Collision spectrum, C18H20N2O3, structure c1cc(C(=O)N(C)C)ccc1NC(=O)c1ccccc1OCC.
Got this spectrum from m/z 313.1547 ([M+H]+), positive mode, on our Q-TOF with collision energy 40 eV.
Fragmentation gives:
# mass|abundance
121.065|1.00
121.029|0.70
149.060|0.58
131.049|0.27
72.044|0.20
120.045|0.16
103.054|0.11
93.070|0.11
CCS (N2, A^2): 180.0
